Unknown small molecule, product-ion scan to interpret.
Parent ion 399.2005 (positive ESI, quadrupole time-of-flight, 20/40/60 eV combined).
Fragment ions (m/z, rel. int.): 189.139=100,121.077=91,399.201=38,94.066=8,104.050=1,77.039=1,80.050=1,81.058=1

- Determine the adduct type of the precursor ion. [M+H]+
- Empirical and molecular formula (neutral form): C19H25F3N4O2
- Inferred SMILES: O=C(NC1CCCc2cn(C3CCCC3)nc21)C1CC(=O)N(CC(F)(F)F)C1
